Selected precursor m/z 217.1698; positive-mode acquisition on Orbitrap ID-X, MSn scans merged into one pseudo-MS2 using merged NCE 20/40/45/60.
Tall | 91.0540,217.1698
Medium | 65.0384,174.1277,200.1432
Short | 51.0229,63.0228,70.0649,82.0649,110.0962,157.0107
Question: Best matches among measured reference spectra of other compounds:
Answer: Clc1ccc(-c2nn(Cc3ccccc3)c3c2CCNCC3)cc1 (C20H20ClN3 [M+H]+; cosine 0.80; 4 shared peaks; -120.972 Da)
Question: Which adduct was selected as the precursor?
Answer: [M+H]+
Question: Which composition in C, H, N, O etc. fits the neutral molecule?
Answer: C14H20N2
Question: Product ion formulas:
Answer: 200.1432 C14H18N+, 174.1277 C12H16N+, 91.0540 C7H7+, 65.0384 C5H5+
Question: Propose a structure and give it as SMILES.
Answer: NC1CC2CCC(C1)N2Cc1ccccc1
Question: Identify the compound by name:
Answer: 8-benzyl-8-azabicyclo[3.2.1]octan-3-amine
